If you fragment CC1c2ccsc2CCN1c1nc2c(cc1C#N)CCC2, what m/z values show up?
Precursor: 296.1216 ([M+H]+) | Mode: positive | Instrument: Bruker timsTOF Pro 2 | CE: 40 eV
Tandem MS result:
* 77.0393  2
* 97.0112  5 "C5H5S+"
* 103.0546  3 "C8H7+"
* 111.0267  13 "C6H7S+"
* 118.0653  4 "C8H8N+"
* 137.0424  11 "C8H9S+"
* 143.0606  3 "C9H7N2+"
* 145.0764  7 "C9H9N2+"
* 160.0874  4 "C9H10N3+"
* 172.0874  100 "C10H10N3+"
